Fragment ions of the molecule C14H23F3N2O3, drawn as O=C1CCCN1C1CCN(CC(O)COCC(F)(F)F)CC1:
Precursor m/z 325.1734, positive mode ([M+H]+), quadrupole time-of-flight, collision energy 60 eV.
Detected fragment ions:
124.0764:100 96.0815:78[C6H10N+] 98.0971:71[C6H12N+] 84.0817:26[C5H10N+] 127.0997:23[C7H13NO+] 110.0973:22[C7H12N+] 113.0214:20[C3H4F3O+] 70.0663:14[C4H8N+] 94.0657:13 86.0608:11[C4H8NO+] 69.0345:11[C4H5O+] 126.0921:11[C7H12NO+] 152.1080:11 82.0660:11[C5H8N+] 79.0554:10 122.0972:9 240.1212:9[C10H17F3NO2+] 81.0710:8[C6H9+] 80.0505:8 138.0919:8[C8H12NO+]
CCS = 170.1
